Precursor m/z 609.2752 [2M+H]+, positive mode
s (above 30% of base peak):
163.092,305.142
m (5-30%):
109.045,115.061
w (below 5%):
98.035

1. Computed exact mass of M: 304.1336
2. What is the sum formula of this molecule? C15H17FN4O2
3. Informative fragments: 109.045 = fluorobenzyl
4. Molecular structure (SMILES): O=C(NCc1n[nH]c(=O)[nH]1)C1(c2ccc(F)cc2)CCCC1
5. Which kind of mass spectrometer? Bruker timsTOF Pro 2
6. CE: 20/40/60 eV combined
7. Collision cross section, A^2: 244.3
